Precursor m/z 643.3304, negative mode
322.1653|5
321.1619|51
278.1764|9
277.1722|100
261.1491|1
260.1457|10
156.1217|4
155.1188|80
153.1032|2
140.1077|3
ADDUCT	[2M-H]-
FORMULA	C17H23FN2O3
FRAGMENTS	321.1619 C17H22FN2O3-, 277.1722 C16H22FN2O-, 260.1457 C16H19FNO-, 155.1188 C8H15N2O-, 140.1077 C8H14NO-
SMILES	CCC(CC)(C(=O)O)C(=O)N1CC(N)C(c2cccc(F)c2)C1
INSTRUMENT	Bruker timsTOF Pro 2
COLLISION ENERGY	20/40/60 eV combined
CCS	248.0
